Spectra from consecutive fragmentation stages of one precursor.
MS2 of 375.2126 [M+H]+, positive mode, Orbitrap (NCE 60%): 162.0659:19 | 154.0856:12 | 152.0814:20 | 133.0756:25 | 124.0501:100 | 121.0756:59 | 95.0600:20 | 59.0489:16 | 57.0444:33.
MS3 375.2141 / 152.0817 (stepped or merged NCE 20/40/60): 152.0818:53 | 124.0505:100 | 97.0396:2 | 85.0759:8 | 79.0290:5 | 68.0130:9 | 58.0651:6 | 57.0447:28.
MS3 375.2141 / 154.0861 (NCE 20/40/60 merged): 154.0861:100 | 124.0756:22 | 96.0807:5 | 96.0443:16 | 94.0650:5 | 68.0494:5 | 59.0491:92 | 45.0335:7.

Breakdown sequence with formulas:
C18H27N6O3+, minus C11H17N3O2 gives C7H10N3O+
C18H27N6O3+, minus C10H15N5O gives C8H12NO2+
1. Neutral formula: C18H26N6O3
2. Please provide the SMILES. N(CC1CC(=O)N(CCOC)C1c1cnn(C)c1)c1cc(OCC)ncn1
